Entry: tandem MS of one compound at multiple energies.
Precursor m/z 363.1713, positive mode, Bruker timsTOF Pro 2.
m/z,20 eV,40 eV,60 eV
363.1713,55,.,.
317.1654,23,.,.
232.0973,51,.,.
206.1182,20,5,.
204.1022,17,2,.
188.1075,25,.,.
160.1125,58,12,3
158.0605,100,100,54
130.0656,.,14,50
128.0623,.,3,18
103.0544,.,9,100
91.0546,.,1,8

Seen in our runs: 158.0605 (C10H8NO+) tops the low-energy scan, 103.0544 (C8H7+) tops the high-energy scan.
1. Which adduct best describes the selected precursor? [M+Na]+
2. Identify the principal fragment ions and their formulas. 317.1654 C16H26N2NaOS+; 188.1075 C12H14NO+; 158.0605 C10H8NO+; 103.0544 C8H7+
3. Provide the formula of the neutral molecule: C17H28N2O3S
4. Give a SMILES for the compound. CCc1cccc(NC(=O)CN(CCS(C)(=O)=O)C(C)(C)C)c1
